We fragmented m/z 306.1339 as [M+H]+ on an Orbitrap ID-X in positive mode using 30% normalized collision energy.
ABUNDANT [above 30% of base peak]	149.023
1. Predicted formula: C16H19NO5
2. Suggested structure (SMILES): CCOC(=O)C1CCN(C(=O)c2ccc3c(c2)OCO3)CC1
